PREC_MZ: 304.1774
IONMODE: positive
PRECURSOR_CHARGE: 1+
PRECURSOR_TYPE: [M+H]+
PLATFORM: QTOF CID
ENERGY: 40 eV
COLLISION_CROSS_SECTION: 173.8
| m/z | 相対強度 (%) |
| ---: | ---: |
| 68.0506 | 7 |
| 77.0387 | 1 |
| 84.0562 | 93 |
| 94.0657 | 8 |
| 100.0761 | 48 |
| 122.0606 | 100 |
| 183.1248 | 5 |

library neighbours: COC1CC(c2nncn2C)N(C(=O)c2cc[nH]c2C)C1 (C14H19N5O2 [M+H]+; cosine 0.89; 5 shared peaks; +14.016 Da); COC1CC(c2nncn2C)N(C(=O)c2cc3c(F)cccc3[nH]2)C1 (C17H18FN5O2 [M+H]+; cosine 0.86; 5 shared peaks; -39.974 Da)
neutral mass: 303.1695
candidate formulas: C15H21N5O2 (+2.0 ppm), C14H26ClN3O2 (-4.1 ppm), C10H21F4N5O (+6.3 ppm); 14 CHNOPSFCl formulas within 10 ppm
formula: C15H21N5O2
smiles: COC1CC(c2nncn2C)N(C(=O)c2[nH]c(C)cc2C)C1
